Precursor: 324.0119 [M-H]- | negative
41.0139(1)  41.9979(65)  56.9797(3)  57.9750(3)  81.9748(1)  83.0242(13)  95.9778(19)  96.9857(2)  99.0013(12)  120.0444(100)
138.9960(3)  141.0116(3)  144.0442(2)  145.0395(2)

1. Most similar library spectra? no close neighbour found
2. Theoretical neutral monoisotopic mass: 325.0191
3. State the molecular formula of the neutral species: C12H11N3O4S2
4. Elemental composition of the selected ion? C12H10N3O4S2-
5. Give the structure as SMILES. CC(=O)Nc1ncc(S(=O)(=O)NC(=O)c2ccccc2)s1
6. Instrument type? Orbitrap ID-X
7. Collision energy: 60% (normalized)
